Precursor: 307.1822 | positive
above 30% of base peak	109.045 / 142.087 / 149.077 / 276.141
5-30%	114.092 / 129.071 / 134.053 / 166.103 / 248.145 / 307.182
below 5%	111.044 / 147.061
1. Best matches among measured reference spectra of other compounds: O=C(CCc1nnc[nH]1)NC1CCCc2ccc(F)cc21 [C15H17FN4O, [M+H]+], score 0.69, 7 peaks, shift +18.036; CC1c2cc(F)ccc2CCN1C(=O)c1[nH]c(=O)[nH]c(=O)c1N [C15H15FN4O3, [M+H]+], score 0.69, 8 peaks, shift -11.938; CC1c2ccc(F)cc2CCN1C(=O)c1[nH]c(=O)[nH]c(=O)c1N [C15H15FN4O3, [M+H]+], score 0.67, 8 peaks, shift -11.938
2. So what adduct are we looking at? [M+H]+
3. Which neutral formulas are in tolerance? C17H23FN2O2 (+1.9 ppm), C15H28FO3P (-3.5 ppm), C20H22N2O (+5.6 ppm), C10H20F2N8O (+6.9 ppm); 18 CHNOPSFCl formulas within 10 ppm
4. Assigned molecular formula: C17H23FN2O2
5. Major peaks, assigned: 276.141 C16H19FNO2+, 248.145 C15H19FNO+, 149.077 C10H10F+, 142.087 C7H12NO2+, 109.045 C7H6F+
6. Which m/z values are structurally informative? 109.045 = fluorobenzyl
7. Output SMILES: CNC(=O)CCCCC(=O)N1CCCC1c1cccc(F)c1
8. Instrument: Bruker timsTOF Pro 2
9. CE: stepped 20/40/60 eV
10. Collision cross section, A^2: 172.2
